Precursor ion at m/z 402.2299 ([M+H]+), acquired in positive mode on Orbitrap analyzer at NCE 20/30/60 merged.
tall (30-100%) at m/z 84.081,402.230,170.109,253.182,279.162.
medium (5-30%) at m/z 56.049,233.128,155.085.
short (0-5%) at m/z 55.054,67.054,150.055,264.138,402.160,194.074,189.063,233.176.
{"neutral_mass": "401.2227", "candidate_formulas": "C21H28FN5O2 (-0.2 ppm), C16H29ClFN9 (+1.9 ppm), C18H34F3NO3S (+3.7 ppm); 30 CHNOPSFCl formulas within 5 ppm", "formula": "C21H28FN5O2", "precursor_ion": "C21H29FN5O2+", "fragments": "279.162 C14H20FN4O+; 253.182 C13H22FN4+; 233.128 C13H17N2O2+; 170.109 C8H13FN3+; 84.081 C5H10N+; 56.049 C3H6N+; 55.054 C4H7+", "diagnostic_ions": "84.081 = tetrahydropyridinium (piperidine type)", "smiles": "COc1cccc(NC(=O)N2CCCC(N(C)c3ncnc(C(C)C)c3F)C2)c1"}
